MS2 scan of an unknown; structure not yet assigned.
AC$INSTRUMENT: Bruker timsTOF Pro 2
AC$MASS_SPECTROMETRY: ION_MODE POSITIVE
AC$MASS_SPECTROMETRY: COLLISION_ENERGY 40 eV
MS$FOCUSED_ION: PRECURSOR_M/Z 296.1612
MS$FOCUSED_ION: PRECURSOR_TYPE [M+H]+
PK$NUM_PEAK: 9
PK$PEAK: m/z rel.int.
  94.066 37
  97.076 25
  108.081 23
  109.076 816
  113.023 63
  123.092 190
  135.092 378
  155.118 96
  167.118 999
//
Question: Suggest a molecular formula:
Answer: C14H21N3O4
Question: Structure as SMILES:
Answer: COCCn1nc(C)c(CNC(=O)C2CC2C(=O)O)c1C
